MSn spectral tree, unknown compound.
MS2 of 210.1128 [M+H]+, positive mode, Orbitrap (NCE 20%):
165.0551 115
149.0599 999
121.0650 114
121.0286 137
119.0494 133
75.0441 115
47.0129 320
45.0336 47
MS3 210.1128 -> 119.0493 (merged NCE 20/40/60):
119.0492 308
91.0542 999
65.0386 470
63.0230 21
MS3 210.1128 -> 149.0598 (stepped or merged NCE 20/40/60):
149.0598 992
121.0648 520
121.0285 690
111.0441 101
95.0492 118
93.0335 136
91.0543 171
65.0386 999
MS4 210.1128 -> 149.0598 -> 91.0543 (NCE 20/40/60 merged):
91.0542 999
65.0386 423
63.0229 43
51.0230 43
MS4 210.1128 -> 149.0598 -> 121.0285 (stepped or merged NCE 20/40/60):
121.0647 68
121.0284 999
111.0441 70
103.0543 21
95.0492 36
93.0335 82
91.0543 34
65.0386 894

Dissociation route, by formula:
C11H16NO3+ -(C3H9NO2)-> C8H7O+
C11H16NO3+ -(C2H7NO)-> C9H9O2+ -(C2H2O2)-> C7H7+
C11H16NO3+ -(C2H7NO)-> C9H9O2+ -(C2H4)-> C7H5O2+
Assigned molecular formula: C11H15NO3. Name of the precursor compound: Etosalamide. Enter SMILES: CCOCCOc1ccccc1C(N)=O.
